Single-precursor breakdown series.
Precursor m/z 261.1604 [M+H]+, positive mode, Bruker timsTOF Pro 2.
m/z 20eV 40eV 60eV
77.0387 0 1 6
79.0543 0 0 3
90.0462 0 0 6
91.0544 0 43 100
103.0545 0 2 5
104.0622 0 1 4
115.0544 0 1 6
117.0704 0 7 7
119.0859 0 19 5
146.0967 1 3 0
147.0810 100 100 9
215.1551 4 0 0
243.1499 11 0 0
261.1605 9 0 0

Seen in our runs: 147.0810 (C10H11O+) tops the low-energy scan, 91.0544 (C7H7+) tops the high-energy scan.
Elemental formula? C15H20N2O2
Resolved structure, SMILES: CCCc1ccc(C(=O)NC2CCCNC2=O)cc1
